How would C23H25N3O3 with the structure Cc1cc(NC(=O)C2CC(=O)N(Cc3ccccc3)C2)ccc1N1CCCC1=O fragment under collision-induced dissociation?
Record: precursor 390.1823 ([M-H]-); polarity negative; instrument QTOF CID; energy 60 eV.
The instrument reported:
189.1035  100 (C11H13N2O-);
243.1146  51 (C14H15N2O2-);
147.0567  9 (C8H7N2O-);
119.0628  8 (C7H7N2-);
241.0955  5;
187.0855  5;
215.0817  5 (C12H11N2O2-);
215.0892  5;
146.0494  4 (C8H6N2O-);
160.0756  3 (C10H10NO-);
104.0498  3 (C7H6N-);
174.0793  3 (C10H10N2O-);
188.0959  3 (C11H12N2O-);
188.0695  3;
200.0605  3 (C11H8N2O2-);
120.0711  2 (C7H8N2-)
CCS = 208.9
